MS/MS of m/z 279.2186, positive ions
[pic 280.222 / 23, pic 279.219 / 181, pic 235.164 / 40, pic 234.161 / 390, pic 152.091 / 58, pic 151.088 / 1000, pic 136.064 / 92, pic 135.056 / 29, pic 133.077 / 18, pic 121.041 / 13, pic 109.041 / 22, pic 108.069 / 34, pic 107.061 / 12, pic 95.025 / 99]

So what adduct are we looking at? [M+H]+. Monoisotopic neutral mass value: 278.2107. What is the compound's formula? C15H26N4O. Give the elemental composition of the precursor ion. C15H27N4O+. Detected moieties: amide, tertiary amine, pyrazole. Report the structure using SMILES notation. CN(C)C(CNC(=O)c1c[nH]nc1C(C)(C)C)C1CC1. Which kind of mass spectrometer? Bruker timsTOF Pro 2. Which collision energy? stepped 20/40/60 eV. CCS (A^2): 172.3.
